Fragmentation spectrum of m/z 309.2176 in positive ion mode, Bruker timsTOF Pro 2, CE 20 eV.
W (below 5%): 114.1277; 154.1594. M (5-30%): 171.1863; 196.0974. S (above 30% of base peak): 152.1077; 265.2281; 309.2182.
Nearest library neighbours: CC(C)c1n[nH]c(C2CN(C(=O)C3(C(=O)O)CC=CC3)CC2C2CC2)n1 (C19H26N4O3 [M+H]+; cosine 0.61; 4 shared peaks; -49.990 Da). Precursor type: [M+H]+. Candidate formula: C17H28N2O3. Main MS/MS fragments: 265.2281 C16H29N2O+; 196.0974 C10H14NO3+; 171.1863 C10H23N2+; 152.1077 C9H14NO+. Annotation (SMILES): OC(=O)C1(C(=O)NCCCN2CC(C)CC(C)C2)CC=CC1. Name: 1-{[3-(3,5-dimethylpiperidin-1-yl)propyl]carbamoyl}cyclopent-3-ene-1-carboxylic acid.
